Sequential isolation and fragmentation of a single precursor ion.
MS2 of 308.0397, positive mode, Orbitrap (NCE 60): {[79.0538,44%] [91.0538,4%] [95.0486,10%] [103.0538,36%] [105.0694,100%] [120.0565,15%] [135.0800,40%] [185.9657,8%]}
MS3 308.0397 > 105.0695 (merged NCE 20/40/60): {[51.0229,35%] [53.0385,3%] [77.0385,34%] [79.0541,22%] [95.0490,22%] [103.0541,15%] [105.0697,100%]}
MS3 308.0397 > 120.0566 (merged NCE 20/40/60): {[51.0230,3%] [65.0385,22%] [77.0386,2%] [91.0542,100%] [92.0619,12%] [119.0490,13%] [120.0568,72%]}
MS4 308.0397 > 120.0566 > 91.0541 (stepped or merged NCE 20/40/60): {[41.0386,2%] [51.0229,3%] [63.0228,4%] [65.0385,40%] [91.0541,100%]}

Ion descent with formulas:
C13H15BrN3O+ -(C5H6BrN3O)-> C8H9+
C13H15BrN3O+ -(C7H9BrO)-> C6H6N3+
Precursor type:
[M+H]+
Which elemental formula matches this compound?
C13H14BrN3O
Identify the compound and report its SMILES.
COc1cccc(CCNc2ncc(Br)cn2)c1
Which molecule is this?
5-bromo-N-[2-(3-methoxyphenyl)ethyl]pyrimidin-2-amine
